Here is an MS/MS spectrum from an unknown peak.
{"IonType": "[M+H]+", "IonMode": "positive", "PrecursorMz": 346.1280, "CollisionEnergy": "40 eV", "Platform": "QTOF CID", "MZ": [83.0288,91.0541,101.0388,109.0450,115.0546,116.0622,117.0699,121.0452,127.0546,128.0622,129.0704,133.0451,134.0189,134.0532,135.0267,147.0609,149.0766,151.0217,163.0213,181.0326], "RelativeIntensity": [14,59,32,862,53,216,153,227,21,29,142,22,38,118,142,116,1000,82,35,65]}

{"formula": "C19H20FNO2S", "smiles": "O=S1(=O)CCC(NCC2(c3ccccc3F)CC2)c2ccccc21"}
